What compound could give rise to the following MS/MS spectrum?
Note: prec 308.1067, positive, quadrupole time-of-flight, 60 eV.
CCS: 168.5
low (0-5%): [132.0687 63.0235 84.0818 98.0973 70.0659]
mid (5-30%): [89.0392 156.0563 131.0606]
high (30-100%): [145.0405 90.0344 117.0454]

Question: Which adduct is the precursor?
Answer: [M+H]+
Question: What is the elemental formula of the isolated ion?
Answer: C14H18N3O3S+
Question: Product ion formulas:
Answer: 156.0563 C9H6N3+, 145.0405 C8H5N2O+, 117.0454 C7H5N2+
Question: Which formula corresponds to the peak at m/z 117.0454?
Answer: C7H5N2+
Question: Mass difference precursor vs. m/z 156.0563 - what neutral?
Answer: C5H12O3S
Question: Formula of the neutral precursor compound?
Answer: C14H17N3O3S
Question: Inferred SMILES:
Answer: CC1(C)CN(C(=O)c2n[nH]c3ccccc23)CCS1(=O)=O
